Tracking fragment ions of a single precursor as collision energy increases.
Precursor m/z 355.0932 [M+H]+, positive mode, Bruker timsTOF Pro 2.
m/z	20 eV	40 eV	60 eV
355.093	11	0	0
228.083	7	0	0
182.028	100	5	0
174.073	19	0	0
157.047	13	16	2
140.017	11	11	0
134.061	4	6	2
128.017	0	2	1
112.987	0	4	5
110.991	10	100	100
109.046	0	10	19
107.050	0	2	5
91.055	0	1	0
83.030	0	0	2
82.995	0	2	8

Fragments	174.073 C8H10F2NO+; 157.047 C8H7F2O+
Formula	C16H16F2N2O3S
Smiles	O=C(CCNC(=O)c1ccsc1)NCc1ccccc1OC(F)F
